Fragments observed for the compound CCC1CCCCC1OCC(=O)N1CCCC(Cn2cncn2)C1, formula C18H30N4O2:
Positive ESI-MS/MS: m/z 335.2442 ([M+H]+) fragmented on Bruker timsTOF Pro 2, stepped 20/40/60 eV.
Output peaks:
98.097,175  111.118,38
156.103,302  225.136,1000
335.245,21
